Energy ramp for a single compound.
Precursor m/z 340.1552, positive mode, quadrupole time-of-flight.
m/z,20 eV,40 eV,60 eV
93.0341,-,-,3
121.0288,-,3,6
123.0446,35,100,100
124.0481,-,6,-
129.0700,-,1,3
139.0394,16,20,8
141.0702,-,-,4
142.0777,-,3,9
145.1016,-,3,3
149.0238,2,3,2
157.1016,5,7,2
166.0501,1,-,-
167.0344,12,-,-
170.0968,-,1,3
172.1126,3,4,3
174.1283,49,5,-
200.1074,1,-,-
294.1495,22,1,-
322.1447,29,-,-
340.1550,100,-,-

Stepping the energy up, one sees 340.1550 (C20H22NO4+) lose its lead to 123.0446 (C7H7O2+).
Q: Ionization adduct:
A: [M+H]+
Q: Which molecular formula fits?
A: C20H21NO4
Q: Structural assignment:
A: Cc1coc(CC(=O)O)c1C(=O)N1Cc2cccc3c2C(CCC3)C1
